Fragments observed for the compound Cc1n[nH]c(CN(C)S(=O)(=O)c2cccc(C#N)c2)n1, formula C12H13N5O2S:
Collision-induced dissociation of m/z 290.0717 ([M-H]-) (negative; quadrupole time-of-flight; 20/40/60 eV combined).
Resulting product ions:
strong (>30%): 131.061 195.024
medium (5-30%): 102.035
CCS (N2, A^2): 160.1
